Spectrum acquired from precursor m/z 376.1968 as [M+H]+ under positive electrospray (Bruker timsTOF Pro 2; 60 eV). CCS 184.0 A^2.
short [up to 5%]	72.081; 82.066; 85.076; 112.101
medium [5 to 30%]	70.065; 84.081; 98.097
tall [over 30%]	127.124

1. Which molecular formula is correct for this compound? C16H24F3N5O2
2. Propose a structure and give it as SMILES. Cc1noc(C2(C(F)(F)F)CCN(C(=O)C(C)(C)N3CCNCC3)C2)n1
